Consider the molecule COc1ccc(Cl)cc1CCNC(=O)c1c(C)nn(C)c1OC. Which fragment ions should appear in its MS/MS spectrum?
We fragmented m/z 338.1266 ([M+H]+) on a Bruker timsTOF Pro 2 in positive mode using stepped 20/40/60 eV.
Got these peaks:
mass | abundance | label
103.0548 | 5 | C8H7+
111.0560 | 4 | C5H7N2O+
112.0635 | 6 | C5H8N2O+
125.0714 | 7 | C6H9N2O+
127.0872 | 16 | C6H11N2O+
134.0731 | 3 | 
137.0353 | 3 | C6H5N2O2+
138.0443 | 15 | 
139.0508 | 15 | C6H7N2O2+
153.0666 | 38 | C7H9N2O2+
154.0188 | 8 | 
169.0423 | 7 | C9H10ClO+
182.0931 | 4 | C8H12N3O2+
183.0581 | 6 | 
338.1281 | 100 | C16H21ClN3O3+
Collision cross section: 178.2
